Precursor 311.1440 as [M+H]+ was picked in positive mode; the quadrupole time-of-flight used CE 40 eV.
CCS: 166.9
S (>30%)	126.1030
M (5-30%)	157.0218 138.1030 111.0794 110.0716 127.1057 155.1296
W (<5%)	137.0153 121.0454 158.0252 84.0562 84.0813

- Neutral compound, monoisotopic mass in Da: 310.1361
- Fragment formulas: 157.0218 C8H7ClF+; 138.1030 C7H12N3+; 126.1030 C6H12N3+; 111.0794 C5H9N3+; 110.0716 C5H8N3+
- What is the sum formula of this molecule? C15H20ClFN4
- Structure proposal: CC(C)c1nnc(CNC(C)c2ccc(F)cc2Cl)n1C
- Proper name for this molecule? [(1S)-1-(2-chloro-4-fluorophenyl)ethyl]({[4-methyl-5-(propan-2-yl)-4H-1,2,4-triazol-3-yl]methyl})amine
